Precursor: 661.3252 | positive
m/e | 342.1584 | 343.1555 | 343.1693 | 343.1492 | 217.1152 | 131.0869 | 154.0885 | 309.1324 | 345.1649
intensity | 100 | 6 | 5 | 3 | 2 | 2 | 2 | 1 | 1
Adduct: [2M+Na]+
Formula: C20H21N3O
Rdbe: 12
Smiles: Cc1cccc(C2(C(=O)N(C)Cc3nc4ccccc4[nH]3)CC2)c1
Instrument: Bruker timsTOF Pro 2
Collision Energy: stepped 20/40/60 eV
Ccs: 257.0
